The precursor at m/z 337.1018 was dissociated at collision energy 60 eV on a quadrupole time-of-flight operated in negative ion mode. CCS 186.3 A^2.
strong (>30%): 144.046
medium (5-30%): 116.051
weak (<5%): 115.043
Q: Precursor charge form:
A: [M-H]-
Q: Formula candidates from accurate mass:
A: C19H18N2O2S (+0.5 ppm), C18H23ClO2S (-4.9 ppm), C12H22ClF3O5 (-5.1 ppm), C21H19ClO2 (+5.1 ppm), C15H18N2O7 (-6.9 ppm); 79 CHNOPSFCl formulas within 10 ppm
Q: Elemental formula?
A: C19H18N2O2S
Q: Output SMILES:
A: CSCC(NC(=O)c1cc2ccccc2c(=O)[nH]1)c1ccccc1
